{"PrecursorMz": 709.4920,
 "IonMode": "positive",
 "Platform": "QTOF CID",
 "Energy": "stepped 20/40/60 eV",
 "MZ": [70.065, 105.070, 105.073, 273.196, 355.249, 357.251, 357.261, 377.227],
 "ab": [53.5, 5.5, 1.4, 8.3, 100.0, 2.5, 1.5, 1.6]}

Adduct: [2M+H]+
Formula: C21H30N4O
Groups: urea; benzene ring; pyrrolidine; pyrazole
Smiles: Cc1ccccc1C(CC(C)C)NC(=O)N1CCCC1c1cnn(C)c1
